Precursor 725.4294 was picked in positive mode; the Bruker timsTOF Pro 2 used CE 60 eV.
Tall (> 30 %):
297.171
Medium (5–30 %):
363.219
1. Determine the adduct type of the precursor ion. [2M+H]+
2. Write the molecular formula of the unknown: C22H26N4O
3. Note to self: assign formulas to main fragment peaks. 363.219 C22H27N4O+, 297.171 C17H21N4O+
4. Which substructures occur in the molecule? amide; benzene ring
5. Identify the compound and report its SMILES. c12nnc(-c3ccc(C)c(NC(=O)C4CC5C=CC4C5)c3)n1CCCCC2
